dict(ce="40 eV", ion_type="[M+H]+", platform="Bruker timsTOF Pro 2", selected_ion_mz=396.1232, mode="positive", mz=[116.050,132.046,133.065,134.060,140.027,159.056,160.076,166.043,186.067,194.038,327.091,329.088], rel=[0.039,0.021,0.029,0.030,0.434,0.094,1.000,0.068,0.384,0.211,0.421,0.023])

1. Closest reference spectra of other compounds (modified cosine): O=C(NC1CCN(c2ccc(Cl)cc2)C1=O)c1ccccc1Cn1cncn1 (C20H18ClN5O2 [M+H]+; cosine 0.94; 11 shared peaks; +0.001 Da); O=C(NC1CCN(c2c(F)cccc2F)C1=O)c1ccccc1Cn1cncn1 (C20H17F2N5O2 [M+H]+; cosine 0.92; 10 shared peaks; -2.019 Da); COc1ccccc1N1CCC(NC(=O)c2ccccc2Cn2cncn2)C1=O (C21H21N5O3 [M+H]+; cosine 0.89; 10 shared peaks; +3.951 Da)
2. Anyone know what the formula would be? C20H18ClN5O2
3. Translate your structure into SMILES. O=C(NC1CCN(c2cccc(Cl)c2)C1=O)c1ccccc1Cn1cncn1
